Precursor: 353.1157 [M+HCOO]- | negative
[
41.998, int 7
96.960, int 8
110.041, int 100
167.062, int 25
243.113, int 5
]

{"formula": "C15H17FN2O4", "precursor_ion": "C16H18FN2O6-", "diagnostic_ions": "41.998 = cyanate", "smiles": "O=C(CN1CCCCCC1=O)Nc1ccc(F)c(C(=O)O)c1", "instrument": "Orbitrap ID-X", "collision_energy": "NCE 60%"}
